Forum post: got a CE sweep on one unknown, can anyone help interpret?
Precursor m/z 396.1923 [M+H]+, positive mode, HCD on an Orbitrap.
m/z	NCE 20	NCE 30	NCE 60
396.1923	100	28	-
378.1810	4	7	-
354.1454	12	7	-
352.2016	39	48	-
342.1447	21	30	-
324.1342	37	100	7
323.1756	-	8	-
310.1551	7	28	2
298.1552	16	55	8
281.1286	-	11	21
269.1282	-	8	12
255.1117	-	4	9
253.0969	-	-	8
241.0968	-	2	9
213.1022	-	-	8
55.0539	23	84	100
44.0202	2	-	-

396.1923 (C22H26N3O4+) rules the low-energy spectrum, and 55.0539 (C4H7+) rules the high-energy one.
FRAGMENTS: 354.1454 C19H20N3O4+; 352.2016 C21H26N3O2+; 342.1447 C18H20N3O4+; 324.1342 C18H18N3O3+; 310.1551 C18H20N3O2+; 298.1552 C17H20N3O2+; 281.1286 C17H17N2O2+; 269.1282 C16H17N2O2+
FORMULA: C22H25N3O4
CLASS: Phenylpyridines
SMILES: c1c(-c2c(O)cccc2OCC2CC2)nc2c(c1C1CCCNC1)COC(=O)N2
